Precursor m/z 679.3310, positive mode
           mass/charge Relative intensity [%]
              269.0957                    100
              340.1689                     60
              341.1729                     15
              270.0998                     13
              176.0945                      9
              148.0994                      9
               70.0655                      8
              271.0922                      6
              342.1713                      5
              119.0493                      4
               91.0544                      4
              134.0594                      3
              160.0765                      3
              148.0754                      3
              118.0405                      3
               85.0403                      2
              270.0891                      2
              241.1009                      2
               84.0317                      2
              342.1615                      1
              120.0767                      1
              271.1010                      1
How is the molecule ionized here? [2M+H]+
Formula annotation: C16H25N3O3S
Degree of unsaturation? 6
SMILES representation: CCS(=O)(=O)NCCNC(=O)c1ccc(CN2CCCC2)cc1
State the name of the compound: N-(2-ethanesulfonamidoethyl)-4-[(pyrrolidin-1-yl)methyl]benzamide
Which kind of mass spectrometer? Bruker timsTOF Pro 2
CE: 60 eV
CCS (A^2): 253.3
